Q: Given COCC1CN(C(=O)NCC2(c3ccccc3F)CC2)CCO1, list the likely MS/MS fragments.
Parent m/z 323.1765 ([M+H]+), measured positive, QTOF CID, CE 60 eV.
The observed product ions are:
tall, above 30% of base peak: 109.045 [C7H6F+]
medium, 5-30%: 74.060 [C3H8NO+], 100.076 [C5H10NO+], 101.039 [C8H5+], 121.045 [C8H6F+], 129.070 [C10H9+], 133.045 [C9H6F+], 134.053 [C9H7F+]
